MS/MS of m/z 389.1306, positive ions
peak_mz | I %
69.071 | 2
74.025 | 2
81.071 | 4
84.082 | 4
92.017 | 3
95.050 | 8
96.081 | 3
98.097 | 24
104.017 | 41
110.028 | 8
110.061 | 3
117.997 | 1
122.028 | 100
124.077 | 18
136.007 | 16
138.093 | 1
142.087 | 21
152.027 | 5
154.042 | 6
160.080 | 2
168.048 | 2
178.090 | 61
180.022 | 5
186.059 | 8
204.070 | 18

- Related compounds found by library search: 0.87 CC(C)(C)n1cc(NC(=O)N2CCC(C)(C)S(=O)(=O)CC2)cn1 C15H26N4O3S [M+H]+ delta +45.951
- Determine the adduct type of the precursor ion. [M+H]+
- Molecular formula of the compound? C17H25ClN2O4S
- Give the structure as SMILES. COC(CNC(=O)N1CCC(C)(C)S(=O)(=O)CC1)c1ccc(Cl)cc1
- Name: N-[2-(4-chlorophenyl)-2-methoxyethyl]-7,7-dimethyl-1,1-dioxo-1lambda6,4-thiazepane-4-carboxamide
- Which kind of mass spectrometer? Bruker timsTOF Pro 2
- Energy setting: 40 eV
- Collision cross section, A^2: 189.1
